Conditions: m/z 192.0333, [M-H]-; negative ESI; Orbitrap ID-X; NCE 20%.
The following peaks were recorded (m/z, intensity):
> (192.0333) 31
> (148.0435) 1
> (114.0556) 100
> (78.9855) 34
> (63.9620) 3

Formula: C6H11NO4S
Precursor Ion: C6H10NO4S-
Smiles: CS(=O)(=O)N1CCCC1C(=O)O
Name: 1-(methylsulfonyl)pyrrolidine-2-carboxylic acid
